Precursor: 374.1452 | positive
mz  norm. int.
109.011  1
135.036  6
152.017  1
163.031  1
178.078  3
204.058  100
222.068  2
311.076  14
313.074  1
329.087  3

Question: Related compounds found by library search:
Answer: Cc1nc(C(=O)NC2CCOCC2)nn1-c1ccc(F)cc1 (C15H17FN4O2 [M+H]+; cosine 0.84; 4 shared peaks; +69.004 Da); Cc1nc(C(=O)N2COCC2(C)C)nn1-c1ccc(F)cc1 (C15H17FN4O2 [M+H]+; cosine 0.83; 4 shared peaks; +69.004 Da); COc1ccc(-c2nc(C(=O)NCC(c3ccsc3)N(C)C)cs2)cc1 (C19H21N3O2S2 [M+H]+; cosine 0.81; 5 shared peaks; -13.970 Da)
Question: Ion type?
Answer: [M+H]+
Question: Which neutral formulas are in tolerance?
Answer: C17H27NO4S2 (-0.6 ppm), C18H20FN5OS (+1.8 ppm), C13H26F2N3O3PS (-5.7 ppm); 86 CHNOPSFCl formulas within 10 ppm
Question: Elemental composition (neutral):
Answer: C18H20FN5OS
Question: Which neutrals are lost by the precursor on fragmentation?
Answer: C2H7N (dimethylamine or ethylamine) to 329.087
Question: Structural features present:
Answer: amide; tertiary amine; benzene ring; thiophene; aryl fluoride
Question: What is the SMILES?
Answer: Cc1nc(C(=O)NCC(c2cccs2)N(C)C)nn1-c1ccc(F)cc1
Question: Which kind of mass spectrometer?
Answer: Bruker timsTOF Pro 2
Question: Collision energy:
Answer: 40 eV
Question: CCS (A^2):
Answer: 193.4
